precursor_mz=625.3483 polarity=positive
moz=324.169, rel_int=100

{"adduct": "[2M+Na]+", "formula": "C17H23N3O2", "instrument": "Bruker timsTOF Pro 2", "collision_energy": "40 eV", "ccs": "237.9"}
